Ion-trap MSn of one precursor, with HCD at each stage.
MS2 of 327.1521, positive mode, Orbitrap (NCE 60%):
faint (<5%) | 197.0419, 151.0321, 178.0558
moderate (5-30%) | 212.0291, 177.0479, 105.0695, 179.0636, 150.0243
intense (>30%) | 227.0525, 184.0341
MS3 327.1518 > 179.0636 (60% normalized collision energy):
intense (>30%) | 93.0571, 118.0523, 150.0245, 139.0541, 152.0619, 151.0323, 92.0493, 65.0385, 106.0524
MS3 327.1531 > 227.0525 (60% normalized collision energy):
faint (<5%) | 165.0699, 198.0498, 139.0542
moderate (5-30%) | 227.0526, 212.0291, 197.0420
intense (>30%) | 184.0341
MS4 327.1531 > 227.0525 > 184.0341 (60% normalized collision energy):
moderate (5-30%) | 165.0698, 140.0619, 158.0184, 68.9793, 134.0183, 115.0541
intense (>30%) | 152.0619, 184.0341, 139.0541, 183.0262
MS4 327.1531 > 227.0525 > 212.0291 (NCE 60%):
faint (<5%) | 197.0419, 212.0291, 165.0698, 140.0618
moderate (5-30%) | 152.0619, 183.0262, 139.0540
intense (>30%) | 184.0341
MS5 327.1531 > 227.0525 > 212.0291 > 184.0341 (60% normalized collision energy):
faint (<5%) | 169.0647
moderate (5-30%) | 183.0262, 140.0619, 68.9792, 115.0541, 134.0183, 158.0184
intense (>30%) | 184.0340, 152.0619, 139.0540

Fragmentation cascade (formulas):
C19H23N2OS+ -(C10H12O)-> C9H11N2S+
C19H23N2OS+ -(C5H12N2)-> C14H11OS+ -(C2H3O)-> C12H8S+
C19H23N2OS+ -(C5H12N2)-> C14H11OS+ -(CH3)-> C13H8OS+ -(CO)-> C12H8S+
Precursor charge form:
[M+H]+
Chemical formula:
C19H22N2OS
Structure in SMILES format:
c1(Sc2ccccc2C(=O)N2CCN(C)CC2)ccc(C)cc1
